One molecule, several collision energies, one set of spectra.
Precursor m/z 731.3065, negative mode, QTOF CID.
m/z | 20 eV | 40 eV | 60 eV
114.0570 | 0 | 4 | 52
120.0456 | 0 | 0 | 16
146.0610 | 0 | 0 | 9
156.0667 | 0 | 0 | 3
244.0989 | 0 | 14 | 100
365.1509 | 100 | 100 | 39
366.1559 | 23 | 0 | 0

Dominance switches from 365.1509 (C21H21N2O4-) to 244.0989 (C14H14NO3-) across the collision energy range.
1. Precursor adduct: [2M-H]-
2. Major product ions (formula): 365.1509 C21H21N2O4-; 244.0989 C14H14NO3-; 120.0456 C7H6NO-; 114.0570 C5H8NO2-
3. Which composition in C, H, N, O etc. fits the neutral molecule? C21H22N2O4
4. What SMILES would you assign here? O=C(CC(NC(=O)c1ccccc1)c1ccccc1)NCC1(C(=O)O)CC1
5. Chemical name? 1-{[3-phenyl-3-(phenylformamido)propanamido]methyl}cyclopropane-1-carboxylic acid
